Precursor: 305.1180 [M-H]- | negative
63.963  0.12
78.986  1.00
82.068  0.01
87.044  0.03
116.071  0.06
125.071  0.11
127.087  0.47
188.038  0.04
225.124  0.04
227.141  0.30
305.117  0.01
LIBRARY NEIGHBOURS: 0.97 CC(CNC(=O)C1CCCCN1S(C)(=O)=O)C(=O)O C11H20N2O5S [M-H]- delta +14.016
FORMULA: C12H22N2O5S
FRAGMENTS: 227.141 C11H19N2O3-; 127.087 C6H11N2O-; 78.986 CH3O2S-
SMILES: CC(C)(CNC(=O)C1CCCCN1S(C)(=O)=O)C(=O)O
INSTRUMENT: Bruker timsTOF Pro 2
COLLISION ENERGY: 40 eV
CCS: 168.2
